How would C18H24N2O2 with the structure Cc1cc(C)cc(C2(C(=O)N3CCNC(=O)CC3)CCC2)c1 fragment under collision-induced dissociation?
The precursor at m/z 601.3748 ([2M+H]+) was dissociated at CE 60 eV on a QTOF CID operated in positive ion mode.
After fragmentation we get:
strong (>30%): 131.0868 [C10H11+] 159.1181 [C12H15+]
medium (5-30%): 115.0879 [C5H11N2O+]
weak (<5%): 86.0606 [C4H8NO+]
